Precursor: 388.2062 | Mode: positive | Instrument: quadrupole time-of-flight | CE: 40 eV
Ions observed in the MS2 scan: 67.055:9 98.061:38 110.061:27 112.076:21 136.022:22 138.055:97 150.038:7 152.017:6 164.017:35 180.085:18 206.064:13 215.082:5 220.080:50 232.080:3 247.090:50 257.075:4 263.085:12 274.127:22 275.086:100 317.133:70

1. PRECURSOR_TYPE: [M+H]+
2. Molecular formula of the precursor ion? C21H30N3O2S+
3. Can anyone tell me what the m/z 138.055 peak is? C7H8NO2+
4. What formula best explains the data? C21H29N3O2S
5. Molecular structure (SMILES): CC1CCN(C(=O)C2CCN(C(=O)N3CCCC3)CC2)c2ccccc2S1
6. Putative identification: 2-methyl-5-[1-(pyrrolidine-1-carbonyl)piperidine-4-carbonyl]-2,3,4,5-tetrahydro-1,5-benzothiazepine
